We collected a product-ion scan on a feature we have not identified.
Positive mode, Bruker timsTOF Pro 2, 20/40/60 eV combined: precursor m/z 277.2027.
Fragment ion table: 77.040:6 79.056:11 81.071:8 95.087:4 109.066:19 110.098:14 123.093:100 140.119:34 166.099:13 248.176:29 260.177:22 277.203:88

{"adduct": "[M+H]+", "formula": "C15H24N4O", "smiles": "Cc1cc(CCNC(=O)C2NCC23CCCC3)nn1C"}
